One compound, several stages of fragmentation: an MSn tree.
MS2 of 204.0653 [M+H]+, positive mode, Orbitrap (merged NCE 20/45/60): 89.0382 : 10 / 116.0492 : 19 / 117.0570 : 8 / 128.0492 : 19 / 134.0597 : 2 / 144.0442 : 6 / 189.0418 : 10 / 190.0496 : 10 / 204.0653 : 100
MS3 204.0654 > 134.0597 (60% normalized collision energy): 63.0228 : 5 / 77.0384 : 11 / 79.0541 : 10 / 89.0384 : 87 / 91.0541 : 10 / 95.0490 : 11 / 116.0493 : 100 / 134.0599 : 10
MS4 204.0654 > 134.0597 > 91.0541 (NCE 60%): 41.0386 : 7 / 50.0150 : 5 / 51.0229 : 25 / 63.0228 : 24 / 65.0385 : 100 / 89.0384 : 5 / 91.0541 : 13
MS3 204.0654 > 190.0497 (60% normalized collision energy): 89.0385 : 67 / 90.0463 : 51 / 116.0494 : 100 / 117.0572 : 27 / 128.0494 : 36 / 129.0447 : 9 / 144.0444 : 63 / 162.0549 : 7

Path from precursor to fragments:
C11H10NO3+ -(CH2)-> C10H8NO3+
Write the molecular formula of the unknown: C11H9NO3. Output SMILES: COc1cc(C(=O)O)c2ccccc2n1.
